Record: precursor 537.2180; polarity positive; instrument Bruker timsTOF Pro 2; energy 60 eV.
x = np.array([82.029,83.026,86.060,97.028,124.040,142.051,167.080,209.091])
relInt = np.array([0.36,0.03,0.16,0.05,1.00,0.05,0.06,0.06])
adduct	[2M+H]+
formula	C12H16N2O5
fragments	124.040 C6H6NO2+; 86.060 C4H8NO+; 82.029 C4H4NO+
smiles	Cc1noc(C)c1C(=O)N1CCOCC1CC(=O)O
